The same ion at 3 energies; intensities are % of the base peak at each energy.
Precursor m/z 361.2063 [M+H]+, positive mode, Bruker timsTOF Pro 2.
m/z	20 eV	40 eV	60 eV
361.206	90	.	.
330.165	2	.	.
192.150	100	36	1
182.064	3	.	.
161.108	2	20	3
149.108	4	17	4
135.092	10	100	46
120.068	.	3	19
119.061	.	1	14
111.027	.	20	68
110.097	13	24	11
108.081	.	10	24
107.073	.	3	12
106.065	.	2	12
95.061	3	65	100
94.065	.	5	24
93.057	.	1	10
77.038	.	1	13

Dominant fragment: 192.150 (C11H18N3+) at low energy, 95.061 (C5H7N2+) at high energy.
- Which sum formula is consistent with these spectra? C19H28N4OS
- Tentative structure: N1(C)CCCC(CN(C)C(=O)C(C)c2cccs2)C1c1cnn(C)c1
- Identified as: N-methyl-N-{[(2R,3S)-1-methyl-2-(1-methyl-1H-pyrazol-4-yl)piperidin-3-yl]methyl}-2-(thiophen-2-yl)propanamide
